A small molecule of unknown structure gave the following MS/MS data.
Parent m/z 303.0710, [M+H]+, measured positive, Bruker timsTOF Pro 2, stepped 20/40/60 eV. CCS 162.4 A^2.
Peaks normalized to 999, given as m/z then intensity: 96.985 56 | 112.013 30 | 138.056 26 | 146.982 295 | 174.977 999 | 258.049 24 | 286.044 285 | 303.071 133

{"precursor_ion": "C13H14ClF2N2O2+", "neutral_losses": "H3N (ammonia) to 286.044", "formula": "C13H13ClF2N2O2", "rdbe": "7", "groups": "amide, benzene ring, pyrrolidine, aryl fluoride, aryl chloride", "smiles": "CC1CN(C(=O)c2cc(F)c(Cl)cc2F)CC1C(N)=O"}
